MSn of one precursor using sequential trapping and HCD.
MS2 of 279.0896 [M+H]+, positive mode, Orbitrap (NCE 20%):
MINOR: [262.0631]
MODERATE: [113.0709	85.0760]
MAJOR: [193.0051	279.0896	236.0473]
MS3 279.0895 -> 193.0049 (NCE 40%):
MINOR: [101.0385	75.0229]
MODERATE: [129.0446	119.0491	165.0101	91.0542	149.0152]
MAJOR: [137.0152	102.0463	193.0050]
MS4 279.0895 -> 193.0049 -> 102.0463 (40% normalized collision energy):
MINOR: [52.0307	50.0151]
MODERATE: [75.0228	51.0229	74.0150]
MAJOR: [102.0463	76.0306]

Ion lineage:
C14H16ClN2O2+ -(C4H10N2)-> C10H6ClO2+ -(C2ClO2)-> C8H6+
Proposed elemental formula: C14H15ClN2O2. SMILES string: N1CCN(C(=O)c2oc3c(Cl)cccc3c2C)CC1.
